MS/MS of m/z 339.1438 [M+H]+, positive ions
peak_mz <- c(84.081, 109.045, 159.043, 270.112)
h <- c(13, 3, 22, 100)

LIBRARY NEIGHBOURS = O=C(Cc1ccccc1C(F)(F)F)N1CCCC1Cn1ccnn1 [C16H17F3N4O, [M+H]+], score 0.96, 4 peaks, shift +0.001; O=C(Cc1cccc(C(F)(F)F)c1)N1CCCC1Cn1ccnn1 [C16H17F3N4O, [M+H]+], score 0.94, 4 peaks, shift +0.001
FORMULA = C16H17F3N4O
SMILES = O=C(Cc1ccc(C(F)(F)F)cc1)N1CCCC1Cn1ccnn1
INSTRUMENT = Bruker timsTOF Pro 2
COLLISION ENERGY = stepped 20/40/60 eV
CCS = 167.5
